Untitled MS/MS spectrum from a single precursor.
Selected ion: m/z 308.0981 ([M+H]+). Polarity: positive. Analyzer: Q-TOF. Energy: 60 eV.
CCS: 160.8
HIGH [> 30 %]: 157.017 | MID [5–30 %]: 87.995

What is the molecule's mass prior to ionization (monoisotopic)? 307.0899
Composition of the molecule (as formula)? C12H16ClF2N3O2
Unsaturation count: 5
Structure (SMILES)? Cc1c(Cl)c(C(=O)N2CCC(F)(F)C(CO)C2)nn1C
